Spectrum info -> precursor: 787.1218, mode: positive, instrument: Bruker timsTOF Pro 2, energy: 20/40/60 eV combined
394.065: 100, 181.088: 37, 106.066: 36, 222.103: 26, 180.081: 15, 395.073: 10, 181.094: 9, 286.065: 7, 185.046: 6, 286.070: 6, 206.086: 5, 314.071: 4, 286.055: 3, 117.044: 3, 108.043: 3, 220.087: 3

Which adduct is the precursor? [2M+H]+
Deduce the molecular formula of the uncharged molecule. C15H15N5O4S2
Assign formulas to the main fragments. 314.071 C14H12N5O2S+; 106.066 C7H8N+
Ring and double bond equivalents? 11
Structure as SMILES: CS(=O)(=O)Cc1ccccc1NS(=O)(=O)c1cccc(-n2cnnn2)c1
Compound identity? N-[2-(methanesulfonylmethyl)phenyl]-3-(1H-1,2,3,4-tetrazol-1-yl)benzene-1-sulfonamide
